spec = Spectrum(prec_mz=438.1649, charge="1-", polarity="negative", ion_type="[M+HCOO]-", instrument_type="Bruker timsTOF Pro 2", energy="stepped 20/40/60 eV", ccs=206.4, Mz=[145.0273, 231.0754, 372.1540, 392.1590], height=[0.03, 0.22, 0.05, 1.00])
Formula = C20H22F3N3O2
Smiles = CCNC(=O)c1ccc(CNC(=O)NC(C)c2ccc(C(F)(F)F)cc2)cc1
Name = N-ethyl-4-[({[(1R)-1-[4-(trifluoromethyl)phenyl]ethyl]carbamoyl}amino)methyl]benzamide
